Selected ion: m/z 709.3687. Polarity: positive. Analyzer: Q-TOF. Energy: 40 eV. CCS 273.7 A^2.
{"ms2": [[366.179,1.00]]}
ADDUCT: [2M+Na]+
FORMULA: C19H25N3O3
